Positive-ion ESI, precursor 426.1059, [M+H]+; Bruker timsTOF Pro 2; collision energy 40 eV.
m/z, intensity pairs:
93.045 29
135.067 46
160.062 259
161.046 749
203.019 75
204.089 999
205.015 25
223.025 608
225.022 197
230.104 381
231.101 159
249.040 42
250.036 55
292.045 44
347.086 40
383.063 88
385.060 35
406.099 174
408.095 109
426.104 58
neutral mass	425.0979
formula	C17H15ClF3N7O
smiles	n12nc(C(=O)N3CCN(c4ncc(C(F)(F)F)cc4Cl)CC3)nc1nccc2C
